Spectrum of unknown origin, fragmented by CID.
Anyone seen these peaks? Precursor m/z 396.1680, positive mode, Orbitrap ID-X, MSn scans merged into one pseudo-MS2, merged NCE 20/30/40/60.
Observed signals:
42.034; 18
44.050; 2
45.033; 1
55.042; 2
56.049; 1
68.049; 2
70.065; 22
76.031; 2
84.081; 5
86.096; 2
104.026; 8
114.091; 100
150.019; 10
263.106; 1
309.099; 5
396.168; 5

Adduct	[M+H]+
Precursor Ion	C20H22N5O4+
Neutral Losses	C4H9NO (morpholine) to 309.099
Formula	C20H21N5O4
Rdbe	13
Smiles	O=C(Nc1nc2ccccc2n1CCN1CCOCC1)c1cccc([N+](=O)[O-])c1
Name	IRAK-1-4 Inhibitor I
